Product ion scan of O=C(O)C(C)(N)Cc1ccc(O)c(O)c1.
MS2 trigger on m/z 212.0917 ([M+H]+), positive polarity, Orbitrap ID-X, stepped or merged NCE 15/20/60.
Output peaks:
        m/z  Intensität   Zuordnung
    65.0382          39       C5H5+
    93.0331          28      C6H5O+
    95.0488           7      C6H7O+
   103.0538          45       C8H7+
   111.0437          28     C6H7O2+
   123.0438          10     C7H7O2+
   131.0488           9      C9H7O+
   139.0390          82
   151.0754           7    C9H11O2+
   166.0863         100   C9H12NO2+
   195.0651          51   C10H11O4+
   212.0917          43  C10H14NO4+
